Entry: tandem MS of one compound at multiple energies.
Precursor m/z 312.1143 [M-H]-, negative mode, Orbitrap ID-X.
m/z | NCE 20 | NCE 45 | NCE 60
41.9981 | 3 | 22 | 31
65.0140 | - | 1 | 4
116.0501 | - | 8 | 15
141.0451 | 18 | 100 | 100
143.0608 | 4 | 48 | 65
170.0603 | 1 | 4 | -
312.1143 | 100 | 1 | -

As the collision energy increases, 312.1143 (C20H14N3O-) gives way to 141.0451 (C9H5N2-) as the dominant ion.
Question: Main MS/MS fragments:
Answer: 143.0608 C9H7N2-; 141.0451 C9H5N2-; 116.0501 C8H6N-; 41.9981 CNO-
Question: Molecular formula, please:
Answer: C20H15N3O
Question: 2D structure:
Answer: O=C(NN=Cc1c[nH]c2ccccc12)c1cccc2ccccc12
